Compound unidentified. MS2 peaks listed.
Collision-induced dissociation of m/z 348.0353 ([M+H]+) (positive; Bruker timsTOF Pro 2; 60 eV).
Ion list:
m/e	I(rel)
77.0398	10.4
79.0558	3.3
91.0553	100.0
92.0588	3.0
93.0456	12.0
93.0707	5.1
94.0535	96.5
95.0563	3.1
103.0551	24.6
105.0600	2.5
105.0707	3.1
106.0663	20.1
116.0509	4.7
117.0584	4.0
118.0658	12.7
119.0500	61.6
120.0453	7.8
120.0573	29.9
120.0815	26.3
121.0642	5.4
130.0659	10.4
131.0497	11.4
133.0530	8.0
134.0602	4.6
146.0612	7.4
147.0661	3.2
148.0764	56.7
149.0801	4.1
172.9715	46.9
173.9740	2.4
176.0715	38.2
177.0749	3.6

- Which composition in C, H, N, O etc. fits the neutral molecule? C15H14BrN3O2
- Which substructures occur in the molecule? lactam; aniline nitrogen; benzene ring; pyridine; aryl bromide
- Output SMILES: CC(Nc1cncc(Br)c1)c1ccc2c(c1)NC(=O)CO2
